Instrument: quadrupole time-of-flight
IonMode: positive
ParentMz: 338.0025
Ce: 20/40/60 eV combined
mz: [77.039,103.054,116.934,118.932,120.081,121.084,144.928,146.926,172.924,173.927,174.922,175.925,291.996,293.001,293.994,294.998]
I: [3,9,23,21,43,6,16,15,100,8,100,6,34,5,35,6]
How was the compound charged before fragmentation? [M+H]+
Neutral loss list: CH2O2 (formic acid (or H2O + CO)) to 291.996
What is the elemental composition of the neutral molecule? C14H12BrNO4
Write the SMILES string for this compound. c1(CC(NC(=O)c2coc(Br)c2)C(=O)O)ccccc1
What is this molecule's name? (2S)-2-[(5-bromofuran-3-yl)formamido]-3-phenylpropanoic acid
